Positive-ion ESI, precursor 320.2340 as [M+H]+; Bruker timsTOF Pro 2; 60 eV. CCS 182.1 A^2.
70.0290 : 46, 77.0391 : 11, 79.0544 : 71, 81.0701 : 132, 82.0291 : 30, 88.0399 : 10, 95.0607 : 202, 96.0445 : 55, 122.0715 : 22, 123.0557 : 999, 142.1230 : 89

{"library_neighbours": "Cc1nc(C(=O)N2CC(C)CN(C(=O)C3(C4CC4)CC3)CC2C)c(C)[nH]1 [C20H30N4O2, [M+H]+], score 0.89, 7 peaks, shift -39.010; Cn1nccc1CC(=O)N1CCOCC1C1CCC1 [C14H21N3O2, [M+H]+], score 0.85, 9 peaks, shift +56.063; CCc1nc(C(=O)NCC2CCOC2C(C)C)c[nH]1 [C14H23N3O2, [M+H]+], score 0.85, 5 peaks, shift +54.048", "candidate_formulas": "C18H29N3O2 (+2.3 ppm), C16H34NO3P (-2.8 ppm), C13H30ClN7 (+5.0 ppm), C15H33N3O2S (-8.2 ppm), C13H27F2N7 (-9.0 ppm); 10 CHNOPSFCl formulas within 10 ppm", "formula": "C18H29N3O2", "fragments": "123.0557 C6H7N2O+; 95.0607 C5H7N2+; 81.0701 C6H9+", "groups": "amide; morpholine; pyrazole", "smiles": "Cc1nn(C(C)(C)C)c(C)c1C(=O)N1CCOC2CCCCC21"}
